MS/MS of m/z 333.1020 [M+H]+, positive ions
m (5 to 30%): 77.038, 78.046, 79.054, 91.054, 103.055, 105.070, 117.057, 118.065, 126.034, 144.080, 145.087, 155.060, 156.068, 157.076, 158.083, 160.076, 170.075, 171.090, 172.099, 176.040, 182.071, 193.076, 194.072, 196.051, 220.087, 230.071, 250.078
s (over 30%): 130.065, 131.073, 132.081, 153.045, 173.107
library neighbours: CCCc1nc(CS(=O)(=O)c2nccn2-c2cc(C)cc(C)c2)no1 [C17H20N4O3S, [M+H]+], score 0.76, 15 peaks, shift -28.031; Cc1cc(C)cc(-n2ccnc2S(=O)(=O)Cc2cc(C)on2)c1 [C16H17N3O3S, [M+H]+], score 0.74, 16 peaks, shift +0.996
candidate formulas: C11H19ClF2N2O5 (-1.0 ppm), C15H16N4O3S (+1.2 ppm), C12H20ClF3N2OS (+3.1 ppm), C14H18ClF5O (-5.8 ppm); 80 CHNOPSFCl formulas within 10 ppm
formula: C15H16N4O3S
diagnostic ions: 77.038 = phenyl
groups: sulfone, benzene ring, imidazole
smiles: c1cnc(S(=O)(=O)Cc2noc(C)n2)n1-c1ccc(C)c(C)c1
name: 3-({[1-(3,4-dimethylphenyl)-1H-imidazol-2-yl]sulfonyl}methyl)-5-methyl-1,2,4-oxadiazole
instrument: Bruker timsTOF Pro 2
collision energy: 60 eV
ccs: 173.0
